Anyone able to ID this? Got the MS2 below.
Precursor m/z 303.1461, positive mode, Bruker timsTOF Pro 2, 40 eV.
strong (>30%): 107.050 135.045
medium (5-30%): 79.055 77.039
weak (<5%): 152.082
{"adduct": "[M+H]+", "formula": "C15H18N4O3", "smiles": "C1CC1c1occc1C(=O)N1CCCC(c2nnc(N)o2)C1", "name": "5-[1-(2-cyclopropylfuran-3-carbonyl)piperidin-3-yl]-1,3,4-oxadiazol-2-amine"}
